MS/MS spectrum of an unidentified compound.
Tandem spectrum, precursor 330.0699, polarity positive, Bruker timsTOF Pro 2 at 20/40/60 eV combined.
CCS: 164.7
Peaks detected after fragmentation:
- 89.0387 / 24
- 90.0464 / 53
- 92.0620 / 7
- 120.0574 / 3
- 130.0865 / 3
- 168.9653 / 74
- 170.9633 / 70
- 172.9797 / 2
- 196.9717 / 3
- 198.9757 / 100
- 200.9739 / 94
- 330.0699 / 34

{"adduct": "[M+H]+", "fragments": "198.9757 C8H8BrO+; 168.9653 C7H6Br+; 90.0464 C7H6+", "formula": "C14H20BrNO3", "smiles": "c1(Br)ccc(CN2CC(OC)CC2CO)c(OC)c1", "name": "[(2S,4S)-1-[(4-bromo-2-methoxyphenyl)methyl]-4-methoxypyrrolidin-2-yl]methanol"}
